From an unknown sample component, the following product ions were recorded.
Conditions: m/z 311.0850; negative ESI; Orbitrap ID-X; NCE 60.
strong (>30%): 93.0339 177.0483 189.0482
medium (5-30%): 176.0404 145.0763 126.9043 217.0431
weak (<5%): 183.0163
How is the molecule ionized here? [M-H]-
For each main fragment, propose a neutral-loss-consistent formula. 189.0482 C10H9N2S-, 177.0483 C9H9N2S-, 93.0339 C6H5O-
State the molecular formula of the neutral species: C17H16N2O2S
Double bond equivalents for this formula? 11
List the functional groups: ketone, phenol, thioether, benzene ring, imidazole
Structure, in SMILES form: Cc1cc2nc(SCC(=O)c3ccc(O)cc3)[nH]c2cc1C
